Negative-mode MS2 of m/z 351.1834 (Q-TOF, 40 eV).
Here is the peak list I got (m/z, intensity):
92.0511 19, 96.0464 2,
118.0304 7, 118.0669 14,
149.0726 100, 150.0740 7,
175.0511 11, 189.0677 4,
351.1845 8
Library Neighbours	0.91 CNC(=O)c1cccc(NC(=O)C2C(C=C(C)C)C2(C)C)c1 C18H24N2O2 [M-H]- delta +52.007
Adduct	[M-H]-
Formula	C20H24N4O2
Groups	amide, tertiary amine, aniline nitrogen, benzene ring, piperazine
Smiles	CNC(=O)c1cccc(NC(=O)CN2CCN(c3ccccc3)CC2)c1
